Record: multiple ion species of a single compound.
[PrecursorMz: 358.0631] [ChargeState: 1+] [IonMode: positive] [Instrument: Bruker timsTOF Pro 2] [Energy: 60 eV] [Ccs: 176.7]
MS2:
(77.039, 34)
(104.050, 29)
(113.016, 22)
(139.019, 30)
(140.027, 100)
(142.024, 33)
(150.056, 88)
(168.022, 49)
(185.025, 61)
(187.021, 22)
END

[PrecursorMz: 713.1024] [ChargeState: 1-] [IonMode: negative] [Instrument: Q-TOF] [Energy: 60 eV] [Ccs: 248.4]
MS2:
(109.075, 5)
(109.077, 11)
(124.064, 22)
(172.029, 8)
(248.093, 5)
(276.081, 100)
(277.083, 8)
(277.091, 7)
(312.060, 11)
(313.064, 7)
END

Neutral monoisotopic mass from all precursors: 357.0558 from 358.0631 as [M+H]+, 357.0548 from 713.1024 as [2M-H]-.
Question: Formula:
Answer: C14H16ClN3O4S
Question: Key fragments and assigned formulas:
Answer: from the [2M-H]- precursor, 276.081 C13H14N3O2S-; 109.077 C6H9N2-
Question: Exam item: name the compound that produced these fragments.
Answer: 2-chloro-4-methyl-5-[2-(propan-2-yl)-1H-imidazole-4-sulfonamido]benzoic acid
Question: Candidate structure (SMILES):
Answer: Cc1cc(Cl)c(C(=O)O)cc1NS(=O)(=O)c1c[nH]c(C(C)C)n1
